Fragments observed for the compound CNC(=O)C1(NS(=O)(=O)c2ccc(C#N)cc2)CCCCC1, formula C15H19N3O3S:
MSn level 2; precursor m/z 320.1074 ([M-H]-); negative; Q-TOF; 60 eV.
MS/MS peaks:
    102.0357[208]
    115.0298[24]
    116.0388[46]
    116.0512[88]
    117.0464[1000]
    118.0313[72]
    131.0621[51]
    169.0767[40]
